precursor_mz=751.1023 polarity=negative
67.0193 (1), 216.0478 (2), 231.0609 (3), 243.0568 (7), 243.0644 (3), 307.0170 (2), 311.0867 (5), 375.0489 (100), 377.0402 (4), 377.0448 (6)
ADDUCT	[2M-H]-
NEUTRAL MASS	376.0551
FORMULA	C17H16N2O4S2
GROUPS	amide, sulfonamide, benzene ring, furan, thiophene
SMILES	O=C(NCc1cccs1)c1ccc(S(=O)(=O)NCc2ccco2)cc1
INSTRUMENT	Bruker timsTOF Pro 2
COLLISION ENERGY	stepped 20/40/60 eV
CCS	259.9
